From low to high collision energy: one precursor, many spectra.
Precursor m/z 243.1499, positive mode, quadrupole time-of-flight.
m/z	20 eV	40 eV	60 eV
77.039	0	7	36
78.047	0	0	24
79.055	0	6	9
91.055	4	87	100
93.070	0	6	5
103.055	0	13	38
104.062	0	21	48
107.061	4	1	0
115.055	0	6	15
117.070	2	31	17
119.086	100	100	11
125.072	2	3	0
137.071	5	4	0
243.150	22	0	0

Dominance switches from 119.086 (C9H11+) to 91.055 (C7H7+) across the collision energy range.
Adduct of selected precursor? [M+H]+
Identify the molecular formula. C15H18N2O
What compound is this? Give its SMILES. CCc1ccc(CNc2ccc(CO)cn2)cc1
